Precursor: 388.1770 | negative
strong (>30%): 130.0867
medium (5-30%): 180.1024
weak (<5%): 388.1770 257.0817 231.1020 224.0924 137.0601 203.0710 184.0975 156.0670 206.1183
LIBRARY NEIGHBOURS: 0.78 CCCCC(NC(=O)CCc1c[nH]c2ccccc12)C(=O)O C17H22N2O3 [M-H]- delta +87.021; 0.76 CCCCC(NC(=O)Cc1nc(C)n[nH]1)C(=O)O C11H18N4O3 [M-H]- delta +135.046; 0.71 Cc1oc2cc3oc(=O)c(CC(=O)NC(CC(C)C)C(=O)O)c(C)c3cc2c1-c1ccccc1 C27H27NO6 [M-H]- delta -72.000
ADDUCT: [M-H]-
FORMULA: C21H27NO6
FRAGMENTS: 257.0817 C15H13O4-; 231.1020 C14H15O3-; 137.0601 C8H9O2-; 130.0867 C6H12NO2-
NAME: EiM07-28543
SMILES: O=C(CCc1c(C)c2ccc(OC)c(C)c2oc1=O)NC(CC(C)C)C(=O)O
INSTRUMENT: Orbitrap ID-X
COLLISION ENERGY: NCE 30
